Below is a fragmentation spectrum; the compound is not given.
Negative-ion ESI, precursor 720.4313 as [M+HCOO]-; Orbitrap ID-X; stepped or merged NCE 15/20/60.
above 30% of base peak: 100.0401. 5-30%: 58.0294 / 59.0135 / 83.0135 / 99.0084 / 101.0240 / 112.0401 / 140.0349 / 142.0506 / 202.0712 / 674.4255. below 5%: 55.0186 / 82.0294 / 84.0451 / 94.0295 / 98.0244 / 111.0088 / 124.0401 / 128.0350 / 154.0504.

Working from [M+HCOO]-: M = 720.4313 - 44.9982 = 675.4331 Da.
5 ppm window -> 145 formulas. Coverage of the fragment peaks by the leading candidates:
C31H58FN7O8 0.0 ppm, 100%
C37H56F3N5O3 -0.6 ppm, 100%
C38H61NO9 -2.3 ppm, 100%
Rather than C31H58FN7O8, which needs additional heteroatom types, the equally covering C38H61NO9 is selected (-2.3 ppm, RDBE 9).
Consistent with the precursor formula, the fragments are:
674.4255 C38H60NO9-, loss of formic acid from the adduct (CH2O2)
202.0712 C8H12NO5-, loss of C31H50O6
140.0349 C6H6NO3-, loss of C33H56O8
112.0401 C5H6NO2-, loss of C34H56O9
100.0401 C4H6NO2-, loss of C35H56O9
99.0084 C4H3O3-, loss of C35H59NO8
83.0135 C4H3O2-, loss of C35H59NO9
59.0135 C2H3O2-, loss of C37H59NO9; acetate or sugar cross-ring ion
58.0294 C2H4NO-, loss of C37H58O10
Portions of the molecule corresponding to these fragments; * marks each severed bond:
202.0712 *C1OC(CO)C(O)C(O)C1NC(C)=O
100.0401 *C(O)C(*)NC(C)=O
58.0294 *NC(C)=O
Match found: C38H61NO9 / CC(=O)NC1C(OC2CCC3(C)C(CCC4(C)C3CC=C3C5CC(C)(C)CCC5(C(=O)O)C(O)CC34C)C2(C)C)OC(CO)C(O)C1O
Where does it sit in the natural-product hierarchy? Terpenoids; Triterpenoids
